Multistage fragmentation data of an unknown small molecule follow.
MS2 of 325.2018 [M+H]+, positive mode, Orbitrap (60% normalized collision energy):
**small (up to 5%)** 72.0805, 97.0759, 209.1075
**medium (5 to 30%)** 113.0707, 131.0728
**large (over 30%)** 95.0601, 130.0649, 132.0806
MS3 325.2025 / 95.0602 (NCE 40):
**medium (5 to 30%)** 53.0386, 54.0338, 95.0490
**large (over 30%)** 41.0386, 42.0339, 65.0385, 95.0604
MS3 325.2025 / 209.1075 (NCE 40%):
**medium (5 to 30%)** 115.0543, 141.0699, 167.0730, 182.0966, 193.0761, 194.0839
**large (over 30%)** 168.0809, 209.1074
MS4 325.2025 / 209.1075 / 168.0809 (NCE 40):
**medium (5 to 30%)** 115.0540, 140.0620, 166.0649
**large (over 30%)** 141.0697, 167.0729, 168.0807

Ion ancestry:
C19H25N4O+, minus C14H18N2O gives C5H7N2+
C19H25N4O+, minus C5H12N2O gives C14H13N2+, minus C2H3N gives C12H10N+
formula: C19H24N4O
smiles: Cc1cc(CN2Cc3ccccc3CC2C(=O)N2CCCC2)n[nH]1
